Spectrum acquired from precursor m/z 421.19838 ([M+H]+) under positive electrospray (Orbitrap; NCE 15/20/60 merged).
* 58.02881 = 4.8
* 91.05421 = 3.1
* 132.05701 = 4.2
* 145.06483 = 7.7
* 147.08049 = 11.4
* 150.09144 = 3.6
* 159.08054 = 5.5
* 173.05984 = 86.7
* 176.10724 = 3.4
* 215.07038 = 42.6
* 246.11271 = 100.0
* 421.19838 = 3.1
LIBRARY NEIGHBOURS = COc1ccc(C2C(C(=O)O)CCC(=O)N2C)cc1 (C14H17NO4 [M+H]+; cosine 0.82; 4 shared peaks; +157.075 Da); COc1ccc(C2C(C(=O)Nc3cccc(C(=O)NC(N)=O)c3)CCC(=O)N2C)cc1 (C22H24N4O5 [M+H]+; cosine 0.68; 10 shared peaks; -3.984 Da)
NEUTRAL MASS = 420.1910
FORMULA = C22H24N6O3
FRAGMENTS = 246.11271 C14H16NO3+; 215.07038 C13H11O3+; 173.05984 C11H9O2+
DIAGNOSTIC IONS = 91.05421 = benzyl/tropylium
GROUPS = amide, lactam, methoxy, benzene ring
SMILES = O=C(NCc1nnnn1-c1ccccc1)C1CCC(=O)N(C)C1c1ccc(OC)cc1
